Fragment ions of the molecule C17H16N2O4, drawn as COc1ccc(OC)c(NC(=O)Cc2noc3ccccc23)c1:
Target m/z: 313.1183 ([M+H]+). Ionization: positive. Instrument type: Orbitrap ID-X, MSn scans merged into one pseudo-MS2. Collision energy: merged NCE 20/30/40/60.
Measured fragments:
(77.0384,120) <C6H5+>
(95.0489,130) <C6H7O+>
(96.0443,668)
(104.0492,132) <C7H6N+>
(110.0599,94) <C6H8NO+>
(124.0392,241)
(139.0626,806) <C7H9NO2+>
(150.0548,314) <C8H8NO2+>
(154.0861,999) <C8H12NO2+>
(180.0655,273) <C9H10NO3+>
(295.1078,681) <C17H15N2O3+>
(313.1175,167) <C17H17N2O4+>
